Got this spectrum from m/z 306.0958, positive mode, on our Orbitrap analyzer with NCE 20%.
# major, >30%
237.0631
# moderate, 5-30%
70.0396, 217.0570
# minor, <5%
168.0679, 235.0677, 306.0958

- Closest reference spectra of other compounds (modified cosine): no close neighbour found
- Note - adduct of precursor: [M+H]+
- Candidate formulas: C14H10F3N5 (-1.0 ppm), C8H20FN3O4S2 (+2.0 ppm), C11H19F4NS2 (-3.2 ppm), C10H22Cl2FN3S (-3.4 ppm), C9H19ClF2N3O2P (+4.5 ppm); 24 CHNOPSFCl formulas within 5 ppm
- Based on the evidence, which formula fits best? C14H10F3N5
- Loss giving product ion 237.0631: C2H3N3
- Substructures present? benzene ring; trifluoromethyl
- Best-matching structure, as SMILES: FC(F)(F)c1cccc(-n2cccc2C=Nn2cnnc2)c1
